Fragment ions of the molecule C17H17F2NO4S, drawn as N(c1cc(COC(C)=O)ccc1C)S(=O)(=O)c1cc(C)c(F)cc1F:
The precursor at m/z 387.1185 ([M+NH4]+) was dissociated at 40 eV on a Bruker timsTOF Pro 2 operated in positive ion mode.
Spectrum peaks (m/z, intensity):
```
- {91.054, 34} <C7H7+>
- {118.065, 12} <C8H8N+>
- {119.073, 100} <C8H9N+>
- {134.060, 15} <C8H8NO+>
- {136.076, 8} <C8H10NO+>
- {137.084, 69}
- {143.031, 8}
- {179.095, 28}
- {190.998, 20} <C7H5F2O2S+>
- {219.099, 23}
- {226.103, 20}
- {231.086, 27}
- {246.109, 25}
- {310.071, 21} <C15H14F2NO2S+>
```
CCS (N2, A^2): 184.7
